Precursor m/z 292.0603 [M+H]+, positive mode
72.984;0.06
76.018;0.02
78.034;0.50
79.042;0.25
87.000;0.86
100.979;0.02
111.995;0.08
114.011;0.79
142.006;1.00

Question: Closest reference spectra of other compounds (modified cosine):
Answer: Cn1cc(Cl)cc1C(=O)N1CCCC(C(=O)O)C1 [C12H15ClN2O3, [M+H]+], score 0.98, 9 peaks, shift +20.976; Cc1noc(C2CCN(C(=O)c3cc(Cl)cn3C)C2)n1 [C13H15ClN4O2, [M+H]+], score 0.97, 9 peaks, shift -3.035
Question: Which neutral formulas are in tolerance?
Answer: C15H11F2NOS (+0.3 ppm), C7H13ClF3N5S (-0.7 ppm), C12H10ClN5O2 (+2.5 ppm), C10H14NO7P (+7.7 ppm); 52 CHNOPSFCl formulas within 10 ppm
Question: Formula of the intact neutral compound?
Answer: C12H10ClN5O2
Question: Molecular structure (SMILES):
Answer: Cn1cc(Cl)cc1C(=O)Nc1nnc(-c2ccco2)[nH]1
Question: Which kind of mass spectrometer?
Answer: Bruker timsTOF Pro 2
Question: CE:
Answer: 60 eV
Question: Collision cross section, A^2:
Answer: 164.2
